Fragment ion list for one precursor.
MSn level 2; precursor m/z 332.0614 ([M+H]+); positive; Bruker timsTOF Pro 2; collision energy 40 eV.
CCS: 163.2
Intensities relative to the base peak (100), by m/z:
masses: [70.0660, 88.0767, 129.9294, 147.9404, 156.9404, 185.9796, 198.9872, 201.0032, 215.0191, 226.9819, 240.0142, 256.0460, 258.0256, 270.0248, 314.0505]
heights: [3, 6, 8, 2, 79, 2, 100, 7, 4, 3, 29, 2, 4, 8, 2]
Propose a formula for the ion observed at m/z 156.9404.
C4H2BrN2+
Top-ranked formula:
C12H18BrN3O3
Functional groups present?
amide; alcohol; pyrimidine; aryl bromide
Elucidated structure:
CC(C)c1ncc(Br)c(C(=O)N(C)CC(O)CO)n1
